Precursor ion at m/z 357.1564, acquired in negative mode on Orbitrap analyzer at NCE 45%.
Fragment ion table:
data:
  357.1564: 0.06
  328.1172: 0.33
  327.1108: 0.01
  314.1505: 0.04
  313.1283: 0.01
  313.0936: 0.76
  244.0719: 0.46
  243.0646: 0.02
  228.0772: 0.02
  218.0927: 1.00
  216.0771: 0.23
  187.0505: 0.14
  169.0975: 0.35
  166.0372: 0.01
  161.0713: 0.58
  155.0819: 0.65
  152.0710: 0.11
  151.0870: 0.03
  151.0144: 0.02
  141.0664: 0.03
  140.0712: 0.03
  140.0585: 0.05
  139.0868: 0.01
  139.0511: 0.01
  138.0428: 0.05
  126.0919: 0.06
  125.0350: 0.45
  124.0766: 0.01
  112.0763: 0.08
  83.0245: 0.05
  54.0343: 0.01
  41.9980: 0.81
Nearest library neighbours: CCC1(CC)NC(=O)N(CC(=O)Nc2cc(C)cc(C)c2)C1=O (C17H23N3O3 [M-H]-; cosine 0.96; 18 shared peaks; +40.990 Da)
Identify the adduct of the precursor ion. [M-H]-
Anyone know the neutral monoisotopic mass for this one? 358.1641
State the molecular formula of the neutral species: C18H22N4O4
Q: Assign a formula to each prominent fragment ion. 313.0936 C15H13N4O4-, 218.0927 C11H12N3O2-, 41.9980 CNO-
Annotation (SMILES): CCC1(CC)NC(=O)N(CC(=O)Nc2ccc3c(c2)C(=O)NCC3)C1=O
